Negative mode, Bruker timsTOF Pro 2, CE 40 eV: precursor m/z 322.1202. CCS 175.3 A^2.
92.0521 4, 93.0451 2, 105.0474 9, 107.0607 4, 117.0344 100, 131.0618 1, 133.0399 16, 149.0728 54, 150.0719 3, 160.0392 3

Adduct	[M-H]-
Candidate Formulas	C10H19ClFN7O2 (+0.6 ppm), C18H17N3O3 (+1.5 ppm), C15H18FN3O4 (-2.0 ppm); 43 CHNOPSFCl formulas within 10 ppm
Formula	C18H17N3O3
Fragments	149.0728 C8H9N2O-, 133.0399 C7H5N2O-, 117.0344 C8H5O-, 107.0607 C6H7N2-, 105.0474 C6H5N2-
Name	3-[(1-benzofuran-3-yl)formamido]-N-[(pyridin-2-yl)methyl]propanamide
Smiles	c1(C(=O)NCCC(=O)NCc2ccccn2)coc2ccccc12
